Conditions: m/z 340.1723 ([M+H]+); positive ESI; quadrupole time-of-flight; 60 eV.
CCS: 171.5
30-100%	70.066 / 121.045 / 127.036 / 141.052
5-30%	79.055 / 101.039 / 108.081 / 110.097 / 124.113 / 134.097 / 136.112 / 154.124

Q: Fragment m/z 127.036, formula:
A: C7H5F2+
Q: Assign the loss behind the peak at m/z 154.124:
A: C9H8F2O2
Q: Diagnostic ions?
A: 70.066 = pyrrolinium (proline/pyrrolidine immonium)
Q: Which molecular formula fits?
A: C18H23F2NO3
Q: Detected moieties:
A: amide; alcohol; benzene ring; pyrrolidine; aryl fluoride
Q: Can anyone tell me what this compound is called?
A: 3-(2,4-difluorophenyl)-1-[2-(4-hydroxyoxan-3-yl)pyrrolidin-1-yl]propan-1-one
Q: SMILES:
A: O=C(CCc1ccc(F)cc1F)N1CCCC1C1COCCC1O
